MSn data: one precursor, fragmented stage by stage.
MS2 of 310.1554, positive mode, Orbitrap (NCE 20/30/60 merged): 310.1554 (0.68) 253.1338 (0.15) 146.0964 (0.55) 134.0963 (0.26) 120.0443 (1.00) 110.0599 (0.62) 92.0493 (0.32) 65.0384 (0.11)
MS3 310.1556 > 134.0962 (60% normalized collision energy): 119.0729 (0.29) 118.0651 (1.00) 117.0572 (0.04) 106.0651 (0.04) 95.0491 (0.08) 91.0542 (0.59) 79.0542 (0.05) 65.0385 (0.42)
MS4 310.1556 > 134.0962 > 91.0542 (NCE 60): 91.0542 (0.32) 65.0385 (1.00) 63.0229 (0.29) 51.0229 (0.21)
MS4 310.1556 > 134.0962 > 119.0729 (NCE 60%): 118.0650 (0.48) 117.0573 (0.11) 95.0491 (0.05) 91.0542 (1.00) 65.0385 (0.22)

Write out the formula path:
C18H20N3O2+ -(C9H8N2O2)-> C9H12N+ -(C2H5N)-> C7H7+
C18H20N3O2+ -(C9H8N2O2)-> C9H12N+ -(CH3)-> C8H9N+
{"adduct": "[M+H]+", "formula": "C18H19N3O2", "smiles": "Cc1ccc(N2CCN(C(=O)c3ccc(C)nc3)CC2=O)cc1"}
